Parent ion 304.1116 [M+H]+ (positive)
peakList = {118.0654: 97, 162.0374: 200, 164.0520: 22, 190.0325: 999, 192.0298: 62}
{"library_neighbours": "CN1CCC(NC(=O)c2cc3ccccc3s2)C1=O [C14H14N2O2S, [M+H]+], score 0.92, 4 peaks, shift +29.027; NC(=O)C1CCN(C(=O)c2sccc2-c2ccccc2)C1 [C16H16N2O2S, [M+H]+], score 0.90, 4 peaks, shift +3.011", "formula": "C15H17N3O2S", "fragments": "190.0325 C10H8NOS+; 162.0374 C9H8NS+", "smiles": "Cc1ccnc2sc(C(=O)NCC3CCC(=O)N3)c(C)c12", "name": "3,4-dimethyl-N-{[(2R)-5-oxopyrrolidin-2-yl]methyl}thieno[2,3-b]pyridine-2-carboxamide", "instrument": "Bruker timsTOF Pro 2", "collision_energy": "40 eV", "ccs": "172.4"}
